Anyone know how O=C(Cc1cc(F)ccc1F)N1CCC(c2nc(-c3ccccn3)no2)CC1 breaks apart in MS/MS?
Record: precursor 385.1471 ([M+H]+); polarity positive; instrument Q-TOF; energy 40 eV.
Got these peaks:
HIGH [> 30 %]: 112.076	120.056	127.036	231.125 | MID [5–30 %]: 84.081	385.147 | LOW [≤ 5 %]: 82.066	94.065	105.045	132.056	198.103	214.121	238.104	367.137
CCS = 173.7
